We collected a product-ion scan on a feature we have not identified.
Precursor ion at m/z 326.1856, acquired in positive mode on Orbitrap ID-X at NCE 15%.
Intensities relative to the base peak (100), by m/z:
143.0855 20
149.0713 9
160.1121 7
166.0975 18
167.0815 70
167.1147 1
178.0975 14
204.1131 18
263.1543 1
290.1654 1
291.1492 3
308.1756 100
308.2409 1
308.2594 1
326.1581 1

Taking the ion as [M+H]+, the neutral mass is 326.1856 - 1.0073 = 325.1783 Da.
Of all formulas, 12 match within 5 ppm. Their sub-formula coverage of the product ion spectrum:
C11H27N5O4S -0.2 ppm, 39%
C9H21F2N9O2 -0.9 ppm, 55%
C19H23N3O2 -2.2 ppm, 98%
C10H25FN7O2P -2.5 ppm, 61%
Preferred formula C19H23N3O2 -- -2.2 ppm, RDBE 10, strongest fragment support.
Consistent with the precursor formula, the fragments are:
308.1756 C19H22N3O+, loss of water (H2O)
204.1131 C11H14N3O+, loss of C8H10O
178.0975 C9H12N3O+, loss of C10H12O
166.0975 C8H12N3O+, loss of C11H12O
160.1121 C11H14N+, loss of C8H10N2O2
149.0713 C8H9N2O+, loss of C11H15NO
143.0855 C11H11+, loss of C8H13N3O2
Product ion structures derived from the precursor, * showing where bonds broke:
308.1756 *C(c1ccccc1)C1(CNC(=O)c2n[nH]c3c2CCCC3)CC1
178.0975 *CNC(=O)c1n[nH]c2c1CCCC2
166.0975 *NC(=O)c1n[nH]c2c1CCCC2
160.1121 *NCC1(C(*)c2ccccc2)CC1
Pretty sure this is O=C(NCC1(C(O)c2ccccc2)CC1)c1n[nH]c2c1CCCC2 - formula checks out as C19H23N3O2.
